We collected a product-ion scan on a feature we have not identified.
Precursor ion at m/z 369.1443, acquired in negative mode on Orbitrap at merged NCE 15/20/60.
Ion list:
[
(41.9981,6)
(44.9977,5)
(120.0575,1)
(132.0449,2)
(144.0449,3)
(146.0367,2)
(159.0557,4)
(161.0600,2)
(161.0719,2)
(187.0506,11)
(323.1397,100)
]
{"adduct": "[M+HCOO]-", "formula": "C19H20N2O3", "smiles": "COc1cc(CC(=O)Nc2cccc3c2CCNC3=O)ccc1C"}
